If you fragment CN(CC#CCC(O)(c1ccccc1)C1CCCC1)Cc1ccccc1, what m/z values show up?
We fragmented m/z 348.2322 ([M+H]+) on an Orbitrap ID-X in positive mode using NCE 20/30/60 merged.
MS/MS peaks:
strong (>30%): 91.0538 330.2215
medium (5-30%): 134.0959 44.0492 120.0802 129.0694
weak (<5%): 157.1006 174.1273 107.0487 79.0539 69.0695 65.0382 175.1115
